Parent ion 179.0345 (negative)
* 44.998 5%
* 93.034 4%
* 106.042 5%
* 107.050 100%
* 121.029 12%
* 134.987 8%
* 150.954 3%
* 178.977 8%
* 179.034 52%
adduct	[M-H]-
neutral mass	180.0423
formula	C9H8O4
precursor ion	C9H7O4-
fragments	107.050 C7H7O-, 106.042 C7H6O-, 44.998 CHO2-
class	Benzene and substituted derivatives
np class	Shikimates and Phenylpropanoids / Phenylpropanoids (C6-C3)
smiles	O=C(O)C(O)=Cc1ccc(O)cc1
name	2-Hydroxy-3-(4-hydroxy-phenyl)-propenoic acid
reported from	Haliclona cymaeformis, Ceratodictyon spongiosum
instrument	Orbitrap ID-X
collision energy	merged NCE 15/20/60
